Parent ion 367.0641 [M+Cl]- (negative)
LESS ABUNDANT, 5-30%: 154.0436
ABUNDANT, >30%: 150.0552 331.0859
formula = C15H16N4O3S
precursor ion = C15H16ClN4O3S-
smiles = COC(=O)c1ccc(NC(=O)Nc2c3c(nn2C)CSC3)cc1
name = methyl 4-{[(2-methyl-2,6-dihydro-4H-thieno[3,4-c]pyrazol-3-yl)carbamoyl]amino}benzoate
instrument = Orbitrap ID-X
collision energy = NCE 20
